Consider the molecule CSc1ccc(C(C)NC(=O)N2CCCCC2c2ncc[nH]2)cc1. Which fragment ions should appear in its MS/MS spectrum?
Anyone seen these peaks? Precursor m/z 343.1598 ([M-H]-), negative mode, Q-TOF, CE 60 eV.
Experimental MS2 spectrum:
ms2:
- [67.0303, 4, "C3H3N2-"]
- [92.0257, 3, "C4H2N3-"]
- [93.0460, 8, "C5H5N2-"]
- [94.0412, 2, "C4H4N3-"]
- [106.0539, 10, "C6H6N2-"]
- [120.0571, 3, "C6H6N3-"]
- [148.0886, 28, "C8H10N3-"]
- [150.1040, 100, "C8H12N3-"]
CCS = 188.7
